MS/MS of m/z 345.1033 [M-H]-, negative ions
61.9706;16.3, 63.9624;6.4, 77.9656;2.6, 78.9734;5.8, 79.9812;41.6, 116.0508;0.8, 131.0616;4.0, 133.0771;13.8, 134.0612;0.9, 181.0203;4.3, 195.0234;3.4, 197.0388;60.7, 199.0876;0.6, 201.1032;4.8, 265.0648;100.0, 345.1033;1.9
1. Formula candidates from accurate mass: C11H21F2N2O6P (+0.1 ppm), C16H15F5N2O (+0.4 ppm), C16H18N4O3S (+1.8 ppm), C13H17ClF2N6O (-4.2 ppm), C15H20ClF5O (-4.9 ppm); 46 CHNOPSFCl formulas within 5 ppm
2. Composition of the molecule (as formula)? C16H18N4O3S
3. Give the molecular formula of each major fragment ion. 265.0648 C12H13N2O3S-; 197.0388 C8H9N2O2S-; 79.9812 H2NO2S-
4. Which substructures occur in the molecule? amide; sulfonamide; benzene ring; pyrazole
5. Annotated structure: O=C(C1CC1)N1CCc2ccc(S(=O)(=O)NCc3ccn[nH]3)cc21
6. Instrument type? Orbitrap ID-X, MSn scans merged into one pseudo-MS2
7. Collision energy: stepped or merged NCE 20/30/40/60
